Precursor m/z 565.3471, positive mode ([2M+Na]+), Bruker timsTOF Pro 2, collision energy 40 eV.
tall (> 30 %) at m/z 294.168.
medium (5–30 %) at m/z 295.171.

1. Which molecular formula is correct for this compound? C14H25NO4
2. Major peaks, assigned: 294.168 C14H25NNaO4+
